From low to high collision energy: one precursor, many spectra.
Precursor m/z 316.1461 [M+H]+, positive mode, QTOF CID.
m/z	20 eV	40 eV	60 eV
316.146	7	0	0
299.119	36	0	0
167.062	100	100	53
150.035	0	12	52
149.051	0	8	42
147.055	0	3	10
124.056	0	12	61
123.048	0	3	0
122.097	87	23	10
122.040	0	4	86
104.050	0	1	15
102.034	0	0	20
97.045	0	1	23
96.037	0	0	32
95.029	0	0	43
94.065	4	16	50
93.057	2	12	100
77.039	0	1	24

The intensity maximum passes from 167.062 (C8H8FN2O+) at low energy to 93.057 (C6H7N+) at high energy.
formula: C17H18FN3O2
smiles: CCN(C(=O)CNc1ccc(F)c(C(N)=O)c1)c1ccccc1
